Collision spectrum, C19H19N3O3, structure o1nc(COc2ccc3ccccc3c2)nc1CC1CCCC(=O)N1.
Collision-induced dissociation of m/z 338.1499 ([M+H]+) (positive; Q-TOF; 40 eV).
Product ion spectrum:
+++ >30% | 98.061 [C5H8NO+] 130.066 158.061 182.061 199.087 [C12H11N2O+]
++ 5-30% | 115.055 [C9H7+] 127.055 [C10H7+] 129.071 [C10H9+] 143.050 [C10H7O+] 154.066 157.066 [C11H9O+] 182.084 [C12H10N2+] 198.079 [C12H10N2O+]
+ <5% | 145.066 [C10H9O+] 181.077 [C12H9N2+] 241.097 [C14H13N2O2+]
CCS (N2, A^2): 172.3
